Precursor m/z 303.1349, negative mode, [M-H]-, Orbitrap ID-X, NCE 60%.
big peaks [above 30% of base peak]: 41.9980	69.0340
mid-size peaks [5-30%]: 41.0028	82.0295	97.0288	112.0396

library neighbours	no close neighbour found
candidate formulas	C16H20N2O4 (-0.4 ppm), C16H26ClFS (-2.0 ppm), C17H21FN2S (+4.0 ppm); 16 CHNOPSFCl formulas within 5 ppm
formula	C16H20N2O4
fragments	97.0288 C5H5O2-, 82.0295 C4H4NO-, 69.0340 C4H5O-, 41.9980 CNO-, 41.0028 C2HO-
diagnostic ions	41.9980 = cyanate
groups	amide, alcohol, furan
smiles	Cc1noc(C)c1CC(=O)NCC1(O)CCCc2occc21
